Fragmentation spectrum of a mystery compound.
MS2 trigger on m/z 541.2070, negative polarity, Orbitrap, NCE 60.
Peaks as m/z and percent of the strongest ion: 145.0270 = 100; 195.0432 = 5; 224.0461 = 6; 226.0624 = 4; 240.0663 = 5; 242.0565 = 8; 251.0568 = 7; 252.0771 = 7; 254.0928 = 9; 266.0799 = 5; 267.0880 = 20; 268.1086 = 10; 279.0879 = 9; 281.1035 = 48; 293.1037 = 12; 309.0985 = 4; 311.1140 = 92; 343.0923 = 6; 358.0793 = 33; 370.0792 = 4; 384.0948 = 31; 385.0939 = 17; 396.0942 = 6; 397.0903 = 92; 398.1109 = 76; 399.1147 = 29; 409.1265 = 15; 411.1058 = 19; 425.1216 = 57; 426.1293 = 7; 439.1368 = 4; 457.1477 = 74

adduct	[M-H]-
neutral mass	542.2141
precursor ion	C28H28F3N4O4-
fragments	311.1140 C16H15N4O3-, 293.1037 C16H13N4O2-, 281.1035 C15H13N4O2-, 268.1086 C15H14N3O2-, 145.0270 C7H4F3-
formula	C28H29F3N4O4
rdbe	15
class	Organoheterocyclic compounds > Pyridines and derivatives > Bipyridines and oligopyridines
groups	amide, benzene ring, pyridine, morpholine, trifluoromethyl
smiles	Cc1ncc(NC(=O)c2cccc(C(F)(F)F)c2)cc1-c1cnc(OC2CCOCC2)c(N2CCOCC2)c1
